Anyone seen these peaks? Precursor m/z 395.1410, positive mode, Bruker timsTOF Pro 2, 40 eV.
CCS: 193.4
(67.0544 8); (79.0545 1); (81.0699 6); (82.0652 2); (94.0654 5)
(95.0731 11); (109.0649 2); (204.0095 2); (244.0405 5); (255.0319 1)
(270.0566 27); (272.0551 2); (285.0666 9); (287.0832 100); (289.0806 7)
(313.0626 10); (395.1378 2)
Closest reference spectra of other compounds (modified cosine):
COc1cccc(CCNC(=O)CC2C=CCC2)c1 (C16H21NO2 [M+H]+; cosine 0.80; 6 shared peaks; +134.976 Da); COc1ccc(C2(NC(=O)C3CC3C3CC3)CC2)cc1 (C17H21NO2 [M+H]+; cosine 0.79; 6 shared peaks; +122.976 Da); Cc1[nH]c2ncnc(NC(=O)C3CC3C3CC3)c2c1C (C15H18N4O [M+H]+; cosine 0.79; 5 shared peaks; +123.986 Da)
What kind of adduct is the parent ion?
[M+H]+
State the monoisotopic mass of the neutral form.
394.1327
Formulas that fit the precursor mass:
C18H26F3O2PS (-1.5 ppm), C20H21F3N2OS (+2.7 ppm), C17H25F2O6P (-5.0 ppm); 158 CHNOPSFCl formulas within 10 ppm
Elemental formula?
C20H21F3N2OS
Note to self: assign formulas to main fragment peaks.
313.0626 C14H12F3N2OS+; 287.0832 C13H14F3N2S+; 285.0666 C13H12F3N2S+; 270.0566 C13H11F3NS+; 95.0731 C6H9N+
Structural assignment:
O=C(CC1C=CCC1)N1CCC(c2nc3cc(C(F)(F)F)ccc3s2)CC1
